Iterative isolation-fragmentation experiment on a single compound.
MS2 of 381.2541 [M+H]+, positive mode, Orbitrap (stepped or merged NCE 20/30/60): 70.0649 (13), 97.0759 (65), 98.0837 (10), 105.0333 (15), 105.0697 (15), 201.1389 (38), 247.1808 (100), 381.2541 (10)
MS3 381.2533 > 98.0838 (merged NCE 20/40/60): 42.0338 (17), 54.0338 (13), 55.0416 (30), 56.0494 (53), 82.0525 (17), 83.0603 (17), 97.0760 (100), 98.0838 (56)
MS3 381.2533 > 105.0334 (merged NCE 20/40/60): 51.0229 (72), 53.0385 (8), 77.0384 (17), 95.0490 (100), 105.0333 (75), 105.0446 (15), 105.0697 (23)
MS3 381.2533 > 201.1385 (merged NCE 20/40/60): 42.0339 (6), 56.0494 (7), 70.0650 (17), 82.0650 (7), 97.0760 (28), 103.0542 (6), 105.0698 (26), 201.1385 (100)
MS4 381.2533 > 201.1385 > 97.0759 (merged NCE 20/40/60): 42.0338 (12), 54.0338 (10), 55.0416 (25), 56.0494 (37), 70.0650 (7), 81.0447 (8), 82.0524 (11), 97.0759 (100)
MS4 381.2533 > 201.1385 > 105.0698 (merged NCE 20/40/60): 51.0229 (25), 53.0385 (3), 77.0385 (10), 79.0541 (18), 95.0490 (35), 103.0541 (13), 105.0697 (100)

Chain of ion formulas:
C24H33N2O2+ -(C19H23O2)-> C5H10N2+
C24H33N2O2+ -(C17H28N2O)-> C7H5O+
C24H33N2O2+ -(C11H16O2)-> C13H17N2+ -(C8H8)-> C5H9N2+
C24H33N2O2+ -(C11H16O2)-> C13H17N2+ -(C5H8N2)-> C8H9+
Identify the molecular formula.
C24H32N2O2
Which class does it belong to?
Organooxygen compounds / Carbonyl compounds
Exam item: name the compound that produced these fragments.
Eprazinone
Suggested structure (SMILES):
CCOC(CN1CCN(CC(C)C(=O)c2ccccc2)CC1)c1ccccc1
